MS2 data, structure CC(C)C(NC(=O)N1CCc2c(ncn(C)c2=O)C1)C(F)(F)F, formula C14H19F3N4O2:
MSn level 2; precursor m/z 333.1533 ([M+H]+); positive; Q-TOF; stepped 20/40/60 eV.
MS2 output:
```
- 80.051 (3.3)
- 92.050 (9.2)
- 96.045 (2.3)
- 108.045 (4.0)
- 109.077 (3.4)
- 137.072 (13.0)
- 149.072 (20.8)
- 164.084 (3.5)
- 166.098 (9.5)
- 192.078 (100.0)
- 333.154 (18.8)
```
